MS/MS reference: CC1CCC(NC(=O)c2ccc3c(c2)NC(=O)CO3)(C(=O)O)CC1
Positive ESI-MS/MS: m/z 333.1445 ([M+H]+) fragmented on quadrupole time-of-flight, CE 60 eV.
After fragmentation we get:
x=176.036 y=0.88 C9H6NO3+
x=148.040 y=1.00 C8H6NO2+
x=146.024 y=0.04 C8H4NO2+
x=133.101 y=0.06
x=129.103 y=0.05
x=120.045 y=0.16 C7H6NO+
x=112.113 y=0.08 C7H14N+
x=106.030 y=0.59 C6H4NO+
x=105.070 y=0.47 C8H9+
x=105.034 y=0.14 C7H5O+
x=95.086 y=0.06 C7H11+
x=93.034 y=0.03 C6H5O+
x=92.050 y=0.33 C6H6N+
x=86.097 y=0.02 C5H12N+
x=79.055 y=0.03 C6H7+
x=78.035 y=0.18 C5H4N+
x=77.039 y=0.07 C6H5+
